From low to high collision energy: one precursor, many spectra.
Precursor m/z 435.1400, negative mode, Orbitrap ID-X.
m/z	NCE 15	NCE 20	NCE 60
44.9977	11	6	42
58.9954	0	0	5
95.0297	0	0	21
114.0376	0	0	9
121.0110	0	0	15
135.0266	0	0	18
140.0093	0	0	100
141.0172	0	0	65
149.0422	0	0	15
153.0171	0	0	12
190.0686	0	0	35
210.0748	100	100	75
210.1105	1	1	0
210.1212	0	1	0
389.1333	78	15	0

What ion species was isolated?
[M+HCOO]-
MolecularFormula:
C20H23FN2O3S
Molecular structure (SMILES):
O(C)c1ccc(NC(=O)N2CCSC(c3ccccc3F)CC2)cc1OC
